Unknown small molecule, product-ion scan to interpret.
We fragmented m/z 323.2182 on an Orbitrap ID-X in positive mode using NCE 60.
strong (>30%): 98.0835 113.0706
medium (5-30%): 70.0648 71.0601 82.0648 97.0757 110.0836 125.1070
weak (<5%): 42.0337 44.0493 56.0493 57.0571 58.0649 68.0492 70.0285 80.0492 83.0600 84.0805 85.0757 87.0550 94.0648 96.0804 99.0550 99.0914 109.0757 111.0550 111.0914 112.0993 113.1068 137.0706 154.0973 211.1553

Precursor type [M+H]+; M(neutral) = 323.2182 - 1.0073 = 322.2109 Da.
Candidates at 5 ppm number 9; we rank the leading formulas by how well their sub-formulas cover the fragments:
C15H26N6O2 -2.5 ppm, 100%
C10H27ClN10 +0.2 ppm, 62%
C15H34N2OS2 -1.0 ppm, 41%
C14H30N2O6 +1.7 ppm, 41%
C15H26N6O2 accounts for m/z 113.0706 as C5H9N2O+, something the runner-up C10H27ClN10 cannot do.
Fragment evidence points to C15H26N6O2; deviation -2.5 ppm, 6 rings plus double bonds.
Annotated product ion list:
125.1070 C7H13N2+, loss of C8H14N4O2
113.0706 C5H9N2O+, loss of C10H18N4O
98.0835 C5H10N2+, loss of C10H17N4O2
71.0601 C3H7N2+, loss of C12H20N4O2
70.0648 C4H8N+, loss of C11H19N5O2
Putative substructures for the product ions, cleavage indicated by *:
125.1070 *CCN1CCN(C*)CC1
113.0706 *CCN1CCNC1=O
With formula C15H26N6O2, the structure that explains the spectrum is CC(C)c1nc(CN2CCN(CCN3CCNC3=O)CC2)no1.
